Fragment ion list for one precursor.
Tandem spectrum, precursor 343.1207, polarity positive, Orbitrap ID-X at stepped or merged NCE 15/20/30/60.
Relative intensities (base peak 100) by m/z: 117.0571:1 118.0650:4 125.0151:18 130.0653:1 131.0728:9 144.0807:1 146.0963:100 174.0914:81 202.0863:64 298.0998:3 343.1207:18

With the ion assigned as [M+H]+, the free molecule has mass 343.1207 - 1.0073 = 342.1134.
Taking C19H19ClN2O2 from the 36 candidates at 5 ppm (-0.2 ppm error, RDBE 11).
Fragment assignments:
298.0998 C18H17ClNO+, loss of formamide (or NH3 + CO) (CH3NO)
202.0863 C12H12NO2+, loss of C7H8ClN
174.0914 C11H12NO+, loss of C8H8ClNO
146.0963 C10H12N+, loss of C9H8ClNO2
131.0728 C9H9N+, loss of C10H11ClNO2
125.0151 C7H6Cl+, loss of C12H14N2O2; chlorobenzyl
118.0650 C8H8N+, loss of C11H12ClNO2
The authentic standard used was N-[(2-CHLOROPHENYL)METHYL]-2-(3,3-DIMETHYL-2-OXO-2,3-DIHYDRO-1H-INDOL-1-YL)ACETAMIDE, C19H19ClN2O2, SMILES CC1(C)C(=O)N(CC(=O)NCc2ccccc2Cl)c2ccccc21.
A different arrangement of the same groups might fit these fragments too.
